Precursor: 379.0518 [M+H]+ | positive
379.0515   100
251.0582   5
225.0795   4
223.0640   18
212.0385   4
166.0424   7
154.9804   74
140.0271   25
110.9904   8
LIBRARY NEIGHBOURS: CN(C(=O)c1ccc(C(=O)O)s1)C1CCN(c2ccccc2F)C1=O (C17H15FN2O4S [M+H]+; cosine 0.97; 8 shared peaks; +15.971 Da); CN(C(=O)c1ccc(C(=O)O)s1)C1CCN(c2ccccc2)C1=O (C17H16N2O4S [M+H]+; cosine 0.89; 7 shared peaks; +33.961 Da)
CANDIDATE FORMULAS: C17H15ClN2O4S (+1.1 ppm), C12H18ClF3N2O2S2 (-1.3 ppm), C18H13F2O5P (-6.2 ppm); 196 CHNOPSFCl formulas within 10 ppm
FORMULA: C17H15ClN2O4S
FRAGMENTS: 251.0582 C12H12ClN2O2+; 225.0795 C11H14ClN2O+; 223.0640 C11H12ClN2O+; 212.0385 C9H10NO3S+; 166.0424 C9H9ClN+; 154.9804 C6H3O3S+; 140.0271 C7H7ClN+; 110.9904 C5H3OS+
SMILES: C1CC(N(C)C(=O)c2ccc(C(=O)O)s2)C(=O)N1c1ccccc1Cl
INSTRUMENT: Bruker timsTOF Pro 2
COLLISION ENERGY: 20 eV
CCS: 184.0
